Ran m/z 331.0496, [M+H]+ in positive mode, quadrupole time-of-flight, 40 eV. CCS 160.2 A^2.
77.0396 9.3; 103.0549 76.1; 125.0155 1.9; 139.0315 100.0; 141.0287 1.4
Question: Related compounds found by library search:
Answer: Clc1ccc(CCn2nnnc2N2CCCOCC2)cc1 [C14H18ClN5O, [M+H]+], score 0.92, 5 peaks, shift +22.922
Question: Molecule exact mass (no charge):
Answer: 330.0417
Question: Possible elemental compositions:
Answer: C11H14ClF3N2O2S (+2.0 ppm), C10H3F5N8 (+6.8 ppm), C14H10F4N2OS (-8.1 ppm), C13H13Cl2FN4O (-8.2 ppm); 100 CHNOPSFCl formulas within 10 ppm
Question: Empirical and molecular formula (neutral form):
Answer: C11H14ClF3N2O2S
Question: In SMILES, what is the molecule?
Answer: CN(CCc1ccc(Cl)cc1)S(=O)(=O)NCC(F)(F)F
